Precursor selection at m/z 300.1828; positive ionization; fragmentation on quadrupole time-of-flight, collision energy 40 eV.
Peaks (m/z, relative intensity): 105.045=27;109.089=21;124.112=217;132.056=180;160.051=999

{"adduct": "[M+H]+", "precursor_ion": "C16H22N5O+", "formula": "C16H21N5O", "rdbe": "9", "smiles": "Cc1[nH]nc2ncc(C(=O)NC3CN(C4CC4)CC3C)cc12"}
